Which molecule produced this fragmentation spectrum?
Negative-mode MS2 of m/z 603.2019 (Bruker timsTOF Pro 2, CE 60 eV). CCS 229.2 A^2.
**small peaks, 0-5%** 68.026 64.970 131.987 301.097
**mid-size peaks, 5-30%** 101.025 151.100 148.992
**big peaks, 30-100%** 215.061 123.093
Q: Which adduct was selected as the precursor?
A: [2M-H]-
Q: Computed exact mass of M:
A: 302.1049
Q: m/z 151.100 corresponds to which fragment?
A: C7H11N4-
Q: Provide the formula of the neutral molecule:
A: C11H18N4O4S
Q: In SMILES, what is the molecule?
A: O=C(O)CCCS(=O)(=O)N1CCCC(n2ccnn2)C1
